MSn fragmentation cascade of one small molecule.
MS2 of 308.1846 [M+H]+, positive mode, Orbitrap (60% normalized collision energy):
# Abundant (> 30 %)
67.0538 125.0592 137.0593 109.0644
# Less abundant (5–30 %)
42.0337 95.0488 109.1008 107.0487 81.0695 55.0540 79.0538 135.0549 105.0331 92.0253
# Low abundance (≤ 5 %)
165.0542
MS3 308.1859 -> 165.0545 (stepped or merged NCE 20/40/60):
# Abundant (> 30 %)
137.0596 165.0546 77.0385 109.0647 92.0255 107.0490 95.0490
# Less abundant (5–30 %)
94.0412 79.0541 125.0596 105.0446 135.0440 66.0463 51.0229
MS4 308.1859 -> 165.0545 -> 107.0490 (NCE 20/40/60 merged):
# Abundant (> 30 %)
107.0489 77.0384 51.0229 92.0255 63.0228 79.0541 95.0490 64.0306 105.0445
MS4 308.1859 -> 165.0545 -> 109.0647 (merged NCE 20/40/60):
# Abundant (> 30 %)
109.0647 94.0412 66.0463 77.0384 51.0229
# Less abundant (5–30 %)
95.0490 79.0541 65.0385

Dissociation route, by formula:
C17H26NO4+ -(C8H17NO)-> C9H9O3+ -(C2H2O2)-> C7H7O+
C17H26NO4+ -(C8H17NO)-> C9H9O3+ -(C2O2)-> C7H9O+
Composition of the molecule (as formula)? C17H25NO4. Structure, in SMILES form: COc1cccc(OCC(=O)NCC(O)C2CCCCC2)c1.
